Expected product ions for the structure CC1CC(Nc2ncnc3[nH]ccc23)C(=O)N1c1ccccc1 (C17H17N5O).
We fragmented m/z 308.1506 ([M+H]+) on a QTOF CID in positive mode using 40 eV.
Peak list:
118.040  19% "C6H4N3+"; 120.081  100% "C8H10N+"; 135.067  3% "C6H7N4+"; 146.097  3% "C10H12N+"; 161.083  44% "C8H9N4+"; 172.075  4% "C11H10NO+"; 187.098  25% "C10H11N4+"; 189.077  4% "C9H9N4O+"; 215.093  11% "C11H11N4O+"; 308.152  3% "C17H18N5O+"
